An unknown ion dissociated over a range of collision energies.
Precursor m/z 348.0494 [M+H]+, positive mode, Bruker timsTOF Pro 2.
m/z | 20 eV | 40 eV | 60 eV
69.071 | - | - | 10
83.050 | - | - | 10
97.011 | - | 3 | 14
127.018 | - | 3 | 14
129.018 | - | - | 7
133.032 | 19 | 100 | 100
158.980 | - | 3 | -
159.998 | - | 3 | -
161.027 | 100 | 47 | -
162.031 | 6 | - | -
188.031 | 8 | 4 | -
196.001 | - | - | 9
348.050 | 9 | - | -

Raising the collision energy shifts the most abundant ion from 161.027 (C6H9O3S+) to 133.032 (C5H9O2S+).
Q: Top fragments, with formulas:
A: 161.027 C6H9O3S+; 133.032 C5H9O2S+
Q: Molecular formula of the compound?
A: C14H18ClNO3S2
Q: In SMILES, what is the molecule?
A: CCSc1ccc(Cl)cc1NC(=O)CC1CCS(=O)(=O)C1
